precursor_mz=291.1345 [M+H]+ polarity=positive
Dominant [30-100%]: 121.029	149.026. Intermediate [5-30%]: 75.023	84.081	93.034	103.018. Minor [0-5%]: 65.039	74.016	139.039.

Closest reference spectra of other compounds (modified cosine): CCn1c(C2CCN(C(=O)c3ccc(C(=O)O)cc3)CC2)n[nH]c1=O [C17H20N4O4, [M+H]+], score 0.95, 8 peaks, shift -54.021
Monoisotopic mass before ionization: 290.1267
Suggest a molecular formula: C15H18N2O4
Propose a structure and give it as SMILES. CC(=O)NC1CCCN(C(=O)c2ccc(C(=O)O)cc2)C1
Which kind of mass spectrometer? Bruker timsTOF Pro 2
Collision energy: 60 eV
Collision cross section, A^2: 168.1
